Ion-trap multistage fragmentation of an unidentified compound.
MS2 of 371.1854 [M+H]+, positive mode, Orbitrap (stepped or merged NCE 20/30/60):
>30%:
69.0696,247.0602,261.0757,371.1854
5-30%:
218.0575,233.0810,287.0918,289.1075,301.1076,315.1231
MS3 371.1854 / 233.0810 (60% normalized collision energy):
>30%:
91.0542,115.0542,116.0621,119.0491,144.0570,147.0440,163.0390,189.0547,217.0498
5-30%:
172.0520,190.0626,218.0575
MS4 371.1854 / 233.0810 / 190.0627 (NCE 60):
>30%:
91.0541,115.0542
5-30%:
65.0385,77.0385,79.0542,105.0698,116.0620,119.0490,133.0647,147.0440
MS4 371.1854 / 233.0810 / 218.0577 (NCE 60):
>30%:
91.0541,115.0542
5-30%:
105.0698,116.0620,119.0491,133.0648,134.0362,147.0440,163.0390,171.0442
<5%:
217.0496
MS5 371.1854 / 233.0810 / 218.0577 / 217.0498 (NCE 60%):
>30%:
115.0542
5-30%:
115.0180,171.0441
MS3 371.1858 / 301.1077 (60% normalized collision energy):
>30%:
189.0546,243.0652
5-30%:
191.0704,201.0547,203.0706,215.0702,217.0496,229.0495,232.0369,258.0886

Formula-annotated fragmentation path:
C22H27O5+, minus C9H14O gives C13H13O4+, minus C2H3O gives C11H10O3+
C22H27O5+, minus C9H14O gives C13H13O4+, minus CH3 gives C12H10O4+, minus H gives C12H9O4+
C22H27O5+, minus C5H10 gives C17H17O5+
1. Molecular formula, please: C22H26O5
2. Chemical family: Organoheterocyclic compounds > Naphthofurans
3. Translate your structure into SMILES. COC1=C(C)C(=O)c2c(cc(O)c3c2OC(C)C3(C)CCC=C(C)C)C1=O
4. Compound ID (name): Furaquinocin C
